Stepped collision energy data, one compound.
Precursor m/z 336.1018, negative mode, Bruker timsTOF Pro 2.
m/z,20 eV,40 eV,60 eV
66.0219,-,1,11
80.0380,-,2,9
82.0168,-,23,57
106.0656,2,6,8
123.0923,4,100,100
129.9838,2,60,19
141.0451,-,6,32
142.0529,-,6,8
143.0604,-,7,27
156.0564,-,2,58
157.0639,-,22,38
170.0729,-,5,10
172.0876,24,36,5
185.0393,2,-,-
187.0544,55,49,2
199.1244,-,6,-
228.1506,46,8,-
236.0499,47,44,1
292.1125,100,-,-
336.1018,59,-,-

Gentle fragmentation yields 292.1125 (C14H18N3O2S-) as the main ion, while stronger fragmentation makes 123.0923 (C7H11N2-) the main ion.
Anyone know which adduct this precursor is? [M-H]-. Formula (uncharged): C15H19N3O4S. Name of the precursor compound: 2-[N-methyl-1-(2-methylpropyl)-1H-imidazole-4-sulfonamido]benzoic acid. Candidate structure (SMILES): C(C)(C)Cn1cnc(S(=O)(=O)N(C)c2ccccc2C(=O)O)c1.
